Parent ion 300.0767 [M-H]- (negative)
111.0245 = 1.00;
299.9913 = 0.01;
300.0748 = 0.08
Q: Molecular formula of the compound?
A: C13H11F4N3O
Q: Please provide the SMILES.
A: Fc1ccc(OCCNc2cc(C(F)(F)F)ncn2)cc1
Q: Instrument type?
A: Orbitrap ID-X
Q: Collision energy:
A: 15% (normalized)
